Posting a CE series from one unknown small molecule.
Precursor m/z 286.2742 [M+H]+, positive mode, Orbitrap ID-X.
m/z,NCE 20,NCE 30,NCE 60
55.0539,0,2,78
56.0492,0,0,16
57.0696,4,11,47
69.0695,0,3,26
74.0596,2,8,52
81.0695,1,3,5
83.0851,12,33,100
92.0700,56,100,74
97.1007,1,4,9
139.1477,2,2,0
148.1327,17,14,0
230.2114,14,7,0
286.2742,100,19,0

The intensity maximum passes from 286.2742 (C17H36NO2+) at low energy to 83.0851 (C6H11+) at high energy.
Q: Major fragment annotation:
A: 230.2114 C13H28NO2+; 148.1327 C7H18NO2+; 92.0700 C3H10NO2+; 83.0851 C6H11+; 74.0596 C3H8NO+; 69.0695 C5H9+; 57.0696 C4H9+; 56.0492 C3H6N+
Q: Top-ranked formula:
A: C17H35NO2
Q: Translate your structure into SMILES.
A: CC1CCC(C(C)C)C(OCC(O)CNC(C)(C)C)C1
